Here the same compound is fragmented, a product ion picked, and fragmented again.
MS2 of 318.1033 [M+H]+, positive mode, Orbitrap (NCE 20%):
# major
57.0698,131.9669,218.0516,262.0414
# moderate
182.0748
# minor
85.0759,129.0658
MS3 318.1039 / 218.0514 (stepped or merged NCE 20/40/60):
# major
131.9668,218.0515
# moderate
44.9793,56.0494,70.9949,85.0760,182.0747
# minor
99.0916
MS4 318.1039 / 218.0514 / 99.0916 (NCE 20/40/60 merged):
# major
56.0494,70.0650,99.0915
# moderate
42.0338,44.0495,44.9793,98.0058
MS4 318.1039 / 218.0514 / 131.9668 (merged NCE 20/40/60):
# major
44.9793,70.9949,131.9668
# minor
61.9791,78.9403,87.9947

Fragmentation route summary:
C13H21ClN3O2S+, minus C5H8O2 gives C8H13ClN3S+, minus C3H2ClNS gives C5H11N2+
C13H21ClN3O2S+, minus C5H8O2 gives C8H13ClN3S+, minus C4H10N2 gives C4H3ClNS+
Q: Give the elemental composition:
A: C13H20ClN3O2S
Q: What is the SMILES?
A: CC(C)(C)OC(=O)N1CCN(Cc2cnc(Cl)s2)CC1
